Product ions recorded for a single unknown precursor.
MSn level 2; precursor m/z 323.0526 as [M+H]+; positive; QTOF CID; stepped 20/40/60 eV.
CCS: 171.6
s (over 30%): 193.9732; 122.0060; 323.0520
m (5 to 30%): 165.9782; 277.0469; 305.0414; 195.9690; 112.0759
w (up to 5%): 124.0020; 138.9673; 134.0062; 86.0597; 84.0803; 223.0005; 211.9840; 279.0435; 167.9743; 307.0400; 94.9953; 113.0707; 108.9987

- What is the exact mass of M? 322.0446
- Give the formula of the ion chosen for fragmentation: C14H15N2O3S2+
- Main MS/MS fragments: 305.0414 C14H13N2O2S2+, 277.0469 C13H13N2OS2+, 193.9732 C8H4NOS2+, 165.9782 C7H4NS2+, 112.0759 C6H10NO+
- What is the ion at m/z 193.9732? C8H4NOS2+
- What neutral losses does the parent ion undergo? H2O (water) to 305.0414, CH2O2 (formic acid (or H2O + CO)) to 277.0469
- Notable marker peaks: 84.0803 = tetrahydropyridinium (piperidine type)
- State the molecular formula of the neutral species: C14H14N2O3S2
- Ring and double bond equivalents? 9
- What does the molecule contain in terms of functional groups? carboxylic acid; amide; piperidine; thiophene; thiazole
- Can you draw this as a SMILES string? C1CC(C(=O)O)CCN1C(=O)c1csc(-c2cccs2)n1
